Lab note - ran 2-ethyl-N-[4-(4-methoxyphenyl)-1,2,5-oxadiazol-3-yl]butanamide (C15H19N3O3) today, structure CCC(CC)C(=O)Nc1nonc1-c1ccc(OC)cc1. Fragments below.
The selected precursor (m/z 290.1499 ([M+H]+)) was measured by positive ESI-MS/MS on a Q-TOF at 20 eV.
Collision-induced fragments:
133.0531 40
150.0560 38
161.0970 6
163.0638 12
192.0775 24
231.1139 21
260.1525 100
290.1511 20
Ion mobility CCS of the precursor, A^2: 167.9
